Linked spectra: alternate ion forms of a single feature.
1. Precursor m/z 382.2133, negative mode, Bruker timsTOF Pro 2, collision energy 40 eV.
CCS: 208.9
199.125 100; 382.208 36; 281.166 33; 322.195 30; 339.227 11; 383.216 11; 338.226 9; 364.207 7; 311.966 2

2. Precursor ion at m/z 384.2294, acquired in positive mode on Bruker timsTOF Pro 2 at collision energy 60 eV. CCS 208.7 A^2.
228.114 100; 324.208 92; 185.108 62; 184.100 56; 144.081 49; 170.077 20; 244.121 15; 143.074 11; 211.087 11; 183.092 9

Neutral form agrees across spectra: 383.2206 from 382.2133 as [M-H]-; 383.2221 from 384.2294 as [M+H]+.
Which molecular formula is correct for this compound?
C22H29N3O3
For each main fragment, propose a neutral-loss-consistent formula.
from the [M+H]+ precursor, 324.208 C20H26N3O+, 228.114 C13H14N3O+, 185.108 C12H13N2+, 184.100 C12H12N2+, 144.081 C10H10N+
What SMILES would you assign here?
Cc1nn(-c2ccc(C(=O)NC3CCCC3(C)C)cc2)c(C)c1CCC(=O)O
